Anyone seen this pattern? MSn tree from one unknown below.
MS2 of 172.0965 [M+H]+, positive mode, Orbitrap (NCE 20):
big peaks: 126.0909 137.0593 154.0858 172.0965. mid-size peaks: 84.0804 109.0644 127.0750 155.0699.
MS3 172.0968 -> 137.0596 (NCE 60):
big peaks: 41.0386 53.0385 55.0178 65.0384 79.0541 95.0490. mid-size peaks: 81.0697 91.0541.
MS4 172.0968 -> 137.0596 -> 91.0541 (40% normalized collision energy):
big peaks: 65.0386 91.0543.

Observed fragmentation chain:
C8H14NO3+ -(H5NO)-> C8H9O2+ -(CH2O2)-> C7H7+
Elemental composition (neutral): C8H13NO3
Please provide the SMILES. N1C(=O)CCC1(C)CCC(=O)O
